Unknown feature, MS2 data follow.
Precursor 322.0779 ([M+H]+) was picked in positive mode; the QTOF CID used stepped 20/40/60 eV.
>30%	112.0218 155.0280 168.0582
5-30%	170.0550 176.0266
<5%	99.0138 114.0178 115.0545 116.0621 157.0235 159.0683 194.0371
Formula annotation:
C15H16ClN3OS
Propose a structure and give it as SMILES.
c12cc(Cl)ccc1CN(C(=O)NCCc1nccs1)CC2
